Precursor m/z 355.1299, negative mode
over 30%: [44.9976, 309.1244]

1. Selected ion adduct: [M+HCOO]-
2. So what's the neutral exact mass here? 310.1317
3. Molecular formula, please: C18H18N2O3
4. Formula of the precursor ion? C19H19N2O5-
5. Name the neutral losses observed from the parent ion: CH2O2 (formic acid from the adduct) to 309.1244
6. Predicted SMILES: O=C(Nc1ccc2c(c1)CN(C(=O)c1ccco1)CC2)C1CC1
7. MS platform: Orbitrap ID-X
8. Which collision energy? NCE 20%
